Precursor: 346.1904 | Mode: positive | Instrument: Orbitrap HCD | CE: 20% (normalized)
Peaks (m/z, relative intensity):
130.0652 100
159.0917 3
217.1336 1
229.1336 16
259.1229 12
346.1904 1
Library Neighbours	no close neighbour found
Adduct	[M+H]+
Candidate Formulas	C13H29ClFN3O4 (+0.2 ppm), C22H23N3O (-2.9 ppm), C15H28N3O4P (+4.0 ppm), C14H30ClF2N3S (+4.1 ppm); 17 CHNOPSFCl formulas within 5 ppm
Formula	C22H23N3O
Groups	amide; benzene ring; indole
Smiles	c12cccc(CN(Cc3cccc4[nH]ccc34)C(=O)CCC)c1cc[nH]2
